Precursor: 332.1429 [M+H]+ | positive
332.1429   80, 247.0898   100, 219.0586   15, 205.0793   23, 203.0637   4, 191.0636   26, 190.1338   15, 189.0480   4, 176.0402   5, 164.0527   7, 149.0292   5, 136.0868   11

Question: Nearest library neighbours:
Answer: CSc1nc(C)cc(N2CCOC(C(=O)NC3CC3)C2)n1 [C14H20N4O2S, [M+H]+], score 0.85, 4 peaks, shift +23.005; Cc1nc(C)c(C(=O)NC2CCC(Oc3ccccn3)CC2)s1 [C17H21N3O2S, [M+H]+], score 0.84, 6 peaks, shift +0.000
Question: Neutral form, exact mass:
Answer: 331.1354
Question: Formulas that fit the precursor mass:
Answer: C17H21N3O2S (+0.5 ppm), C12H24F2NO5P (-1.2 ppm), C12H24F3N3S2 (-2.3 ppm), C11H27Cl2N5S (-2.4 ppm); 27 CHNOPSFCl formulas within 5 ppm
Question: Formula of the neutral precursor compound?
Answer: C17H21N3O2S
Question: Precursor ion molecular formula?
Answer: C17H22N3O2S+
Question: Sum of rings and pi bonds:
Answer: 9
Question: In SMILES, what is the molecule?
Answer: CCc1cccc2sc(N3CCOC(C(=O)NC4CC4)C3)nc12
Question: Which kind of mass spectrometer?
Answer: Orbitrap ID-X, MSn scans merged into one pseudo-MS2
Question: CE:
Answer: merged NCE 20/40/45/60
